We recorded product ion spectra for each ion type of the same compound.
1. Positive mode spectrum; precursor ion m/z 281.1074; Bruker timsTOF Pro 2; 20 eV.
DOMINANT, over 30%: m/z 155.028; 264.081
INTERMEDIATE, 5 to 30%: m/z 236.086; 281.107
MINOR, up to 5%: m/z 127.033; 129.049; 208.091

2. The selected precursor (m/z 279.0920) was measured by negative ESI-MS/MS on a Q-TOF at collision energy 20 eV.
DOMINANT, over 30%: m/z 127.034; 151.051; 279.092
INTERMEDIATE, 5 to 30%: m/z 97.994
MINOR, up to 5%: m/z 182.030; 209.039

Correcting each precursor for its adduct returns 280.1001 from 281.1074 as [M+H]+, 280.0993 from 279.0920 as [M-H]-.
1. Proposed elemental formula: C12H16N4O2S
2. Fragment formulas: from the [M-H]- precursor, 151.051 C7H7N2O2-, 127.034 C5H7N2S-, 97.994 C3H2N2S-
3. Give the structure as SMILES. c1nc(NCC)sc1C(=O)N1CC2CC1(C(N)=O)C2
